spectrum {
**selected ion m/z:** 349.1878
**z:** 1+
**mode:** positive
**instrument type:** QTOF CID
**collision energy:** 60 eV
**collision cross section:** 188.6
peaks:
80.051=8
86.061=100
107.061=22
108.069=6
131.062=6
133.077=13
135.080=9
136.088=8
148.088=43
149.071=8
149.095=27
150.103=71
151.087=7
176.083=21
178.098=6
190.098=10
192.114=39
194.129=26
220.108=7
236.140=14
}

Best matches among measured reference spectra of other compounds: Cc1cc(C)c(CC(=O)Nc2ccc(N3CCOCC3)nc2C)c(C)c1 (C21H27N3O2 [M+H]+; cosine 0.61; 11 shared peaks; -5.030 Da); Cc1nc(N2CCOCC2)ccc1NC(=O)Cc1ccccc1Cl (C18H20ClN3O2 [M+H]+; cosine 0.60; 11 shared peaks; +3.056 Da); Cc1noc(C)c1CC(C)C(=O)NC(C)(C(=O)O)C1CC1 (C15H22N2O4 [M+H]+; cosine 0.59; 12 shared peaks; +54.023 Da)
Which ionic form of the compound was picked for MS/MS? [M+H]+
What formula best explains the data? C17H24N4O4
Give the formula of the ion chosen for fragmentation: C17H25N4O4+
What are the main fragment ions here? 150.103 C8H12N3+; 148.088 C8H10N3+; 86.061 C4H8NO+
Best-matching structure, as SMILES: C1COCCN1c1ccc(NC(=O)C2COCCN2C(C)=O)c(C)n1
Name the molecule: 4-acetyl-N-[2-methyl-6-(morpholin-4-yl)pyridin-3-yl]morpholine-3-carboxamide
